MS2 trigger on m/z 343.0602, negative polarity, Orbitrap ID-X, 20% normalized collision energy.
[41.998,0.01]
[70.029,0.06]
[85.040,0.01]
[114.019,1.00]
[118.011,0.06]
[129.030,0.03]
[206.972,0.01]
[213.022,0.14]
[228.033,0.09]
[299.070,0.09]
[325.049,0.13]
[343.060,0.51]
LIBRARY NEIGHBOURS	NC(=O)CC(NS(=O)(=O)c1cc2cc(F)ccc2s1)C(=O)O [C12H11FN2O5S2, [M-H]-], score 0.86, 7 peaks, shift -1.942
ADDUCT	[M-H]-
CANDIDATE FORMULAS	C14H15ClF2N4S (+0.2 ppm), C13H16N2O7S (-1.0 ppm), C12H17ClF3N2O2P (+1.9 ppm), C14H17FN2O3S2 (+2.9 ppm), C25H12S (+4.4 ppm); 57 CHNOPSFCl formulas within 5 ppm
FORMULA	C13H16N2O7S
FRAGMENTS	325.049 C13H13N2O6S-; 213.022 C9H9O4S-; 114.019 C4H4NO3-
SMILES	C(=O)(O)C(CC(N)=O)NS(=O)(=O)c1ccc2c(c1)OCCCO2
